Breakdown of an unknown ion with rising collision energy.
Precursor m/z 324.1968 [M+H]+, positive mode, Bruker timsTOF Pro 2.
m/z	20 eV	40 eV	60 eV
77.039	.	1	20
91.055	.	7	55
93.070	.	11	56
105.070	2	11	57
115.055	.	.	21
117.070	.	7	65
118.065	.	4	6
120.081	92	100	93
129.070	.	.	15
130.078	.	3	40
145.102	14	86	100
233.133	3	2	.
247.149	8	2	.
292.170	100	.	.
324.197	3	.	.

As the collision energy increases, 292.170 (C20H22NO+) gives way to 145.102 (C11H13+) as the dominant ion.
formula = C21H25NO2
name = N-{[2-(methoxymethyl)phenyl]methyl}-2-(5,6,7,8-tetrahydronaphthalen-2-yl)acetamide
smiles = COCc1ccccc1CNC(=O)Cc1ccc2c(c1)CCCC2
